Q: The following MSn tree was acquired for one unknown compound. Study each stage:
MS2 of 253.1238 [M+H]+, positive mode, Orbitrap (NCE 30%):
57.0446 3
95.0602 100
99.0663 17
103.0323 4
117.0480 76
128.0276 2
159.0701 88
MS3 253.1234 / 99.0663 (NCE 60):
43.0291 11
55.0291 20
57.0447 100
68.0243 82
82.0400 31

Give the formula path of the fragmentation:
C10H17N6S+, minus C7H10N2S gives C3H7N4+
1. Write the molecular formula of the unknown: C10H16N6S
2. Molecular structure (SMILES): C(CSCc1nc[nH]c1C)NC(=NC)NC#N
3. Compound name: cimetidine
